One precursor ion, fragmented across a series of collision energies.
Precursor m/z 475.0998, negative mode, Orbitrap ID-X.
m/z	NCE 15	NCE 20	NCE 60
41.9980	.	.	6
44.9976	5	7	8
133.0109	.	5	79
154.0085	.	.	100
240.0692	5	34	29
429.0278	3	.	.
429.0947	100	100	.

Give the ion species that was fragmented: [M+HCOO]-. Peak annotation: 429.0947 C21H21N2O4S2-; 240.0692 C11H14NO3S-. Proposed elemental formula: C21H22N2O4S2. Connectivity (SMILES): O=C(NCCc1ccc(S(=O)(=O)N2CCOCC2)cc1)c1cc2ccccc2s1.
